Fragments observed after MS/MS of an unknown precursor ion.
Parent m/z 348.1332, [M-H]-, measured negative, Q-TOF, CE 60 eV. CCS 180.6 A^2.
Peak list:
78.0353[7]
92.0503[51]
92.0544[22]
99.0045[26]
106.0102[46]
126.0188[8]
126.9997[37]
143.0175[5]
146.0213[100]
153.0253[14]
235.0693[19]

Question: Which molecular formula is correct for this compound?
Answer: C18H18F3N3O
Question: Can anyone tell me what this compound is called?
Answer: 1-[(pyridin-3-yl)methyl]-N-(2,4,5-trifluorophenyl)piperidine-2-carboxamide
Question: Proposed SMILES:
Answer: O=C(Nc1cc(F)c(F)cc1F)C1CCCCN1Cc1cccnc1
